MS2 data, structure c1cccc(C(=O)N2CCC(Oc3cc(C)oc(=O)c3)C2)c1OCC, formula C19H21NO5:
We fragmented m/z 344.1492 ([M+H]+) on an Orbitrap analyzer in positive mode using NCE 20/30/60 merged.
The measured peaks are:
- strong: 149.060 [C9H9O2+] 121.065 [C8H9O+] 121.028 [C7H5O2+]
- medium: 344.149 [C19H22NO5+] 131.049 [C9H7O+] 93.069 [C7H9+] 103.054 [C8H7+] 127.039 [C6H7O3+] 218.118 [C13H16NO2+]
- weak: 91.054 [C7H7+] 55.018 [C3H3O+] 95.049 [C6H7O+]
